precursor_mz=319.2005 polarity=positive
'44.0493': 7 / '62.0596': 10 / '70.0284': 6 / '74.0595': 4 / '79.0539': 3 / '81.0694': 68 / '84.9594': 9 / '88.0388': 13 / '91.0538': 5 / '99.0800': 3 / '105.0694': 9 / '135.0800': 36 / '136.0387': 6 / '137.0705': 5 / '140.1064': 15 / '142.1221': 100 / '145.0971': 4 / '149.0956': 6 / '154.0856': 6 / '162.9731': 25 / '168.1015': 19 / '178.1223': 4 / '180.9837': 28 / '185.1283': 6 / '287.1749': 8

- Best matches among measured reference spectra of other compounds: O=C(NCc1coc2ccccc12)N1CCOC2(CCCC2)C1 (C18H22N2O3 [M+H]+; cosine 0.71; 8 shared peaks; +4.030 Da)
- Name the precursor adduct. [M+H]+
- What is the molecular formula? C18H26N2O3
- Structure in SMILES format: COCC(NC(=O)N1CCOCC2(CCC2)C1)c1ccccc1
- Which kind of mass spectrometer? Orbitrap ID-X
- CE: NCE 30
